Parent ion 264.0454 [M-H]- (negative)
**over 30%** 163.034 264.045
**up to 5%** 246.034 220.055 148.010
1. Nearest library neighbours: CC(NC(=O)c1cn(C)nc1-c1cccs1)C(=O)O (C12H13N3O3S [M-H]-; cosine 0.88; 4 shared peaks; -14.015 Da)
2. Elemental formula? C11H11N3O3S
3. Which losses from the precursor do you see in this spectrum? H2O (water) to 246.034, CO2 (carbon dioxide) to 220.055
4. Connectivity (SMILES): Cn1cc(C(=O)NCC(=O)O)c(-c2cccs2)n1
5. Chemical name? 2-{[1-methyl-3-(thiophen-2-yl)-1H-pyrazol-4-yl]formamido}acetic acid
6. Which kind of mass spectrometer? Bruker timsTOF Pro 2
7. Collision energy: 20 eV
8. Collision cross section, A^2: 169.3
